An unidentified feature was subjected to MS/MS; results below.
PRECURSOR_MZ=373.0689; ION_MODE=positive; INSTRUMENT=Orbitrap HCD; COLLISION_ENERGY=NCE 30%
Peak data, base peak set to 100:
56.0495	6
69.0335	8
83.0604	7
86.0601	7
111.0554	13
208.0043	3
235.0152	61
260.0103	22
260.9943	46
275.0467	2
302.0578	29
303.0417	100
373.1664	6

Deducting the [M+H]+ adduct from the precursor gives 373.0689 - 1.0073 = 372.0616 Da.
Mass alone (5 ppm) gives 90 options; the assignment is C13H11F3N6O2S, error 0.0 ppm, RDBE 10.
Peak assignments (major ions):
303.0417 C12H10F3N2O2S+, loss of CH2N4
260.9943 C9H4F3N2O2S+, loss of C4H8N4
235.0152 C8H6F3N2OS+, loss of C5H6N4O
86.0601 C4H8NO+, loss of C9H4F3N5OS
69.0335 C4H5O+, loss of C9H7F3N6OS
56.0495 C3H6N+, loss of C10H6F3N5O2S
ID: O=C(CCCn1cnnn1)Nc1nc2ccc(OC(F)(F)F)cc2s1  FORMULA: C13H11F3N6O2S
